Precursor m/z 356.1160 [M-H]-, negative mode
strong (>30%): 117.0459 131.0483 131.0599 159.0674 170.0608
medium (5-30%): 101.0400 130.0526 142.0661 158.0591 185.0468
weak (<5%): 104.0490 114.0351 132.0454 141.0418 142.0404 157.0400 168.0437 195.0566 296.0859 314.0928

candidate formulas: C20H15N5O2 (+2.0 ppm), C18H20N3O3P (-2.7 ppm), C14H22F3NO4S (+3.1 ppm); 72 CHNOPSFCl formulas within 10 ppm
formula: C20H15N5O2
smiles: [nH]1cnnc1-c1ccc(NC(=O)c2ccc(-c3ccccc3)[nH]c2=O)cc1
name: 2-oxo-6-phenyl-N-[4-(4H-1,2,4-triazol-3-yl)phenyl]-1,2-dihydropyridine-3-carboxamide
instrument: Bruker timsTOF Pro 2
collision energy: 60 eV
ccs: 190.8
